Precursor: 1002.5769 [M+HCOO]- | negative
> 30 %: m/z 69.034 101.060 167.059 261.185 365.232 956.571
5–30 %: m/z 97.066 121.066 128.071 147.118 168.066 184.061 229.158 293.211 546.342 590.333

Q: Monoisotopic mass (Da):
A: 957.5814
Q: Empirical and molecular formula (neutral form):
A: C53H83NO14
Q: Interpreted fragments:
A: 956.571 C53H82NO14-, 121.066 C8H9O-, 101.060 C5H9O2-, 97.066 C6H9O-, 69.034 C4H5O-
Q: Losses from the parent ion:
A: CH2O2 (formic acid from the adduct) to 956.571
Q: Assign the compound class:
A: Macrolide lactams
Q: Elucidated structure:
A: COC1CC2CCC(C)C(O)(O2)C(=O)C(=O)N2CCCCC2C(=O)OC(C(C)CC2CCC(OCCO)C(OC)C2)CC(=O)C(C)C=C(C)C(O)C(OC)C(=O)C(C)CC(C)C=CC=CC=C1C
Q: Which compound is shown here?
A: 001, RAD
Q: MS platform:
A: Orbitrap ID-X
Q: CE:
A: merged NCE 15/20/60
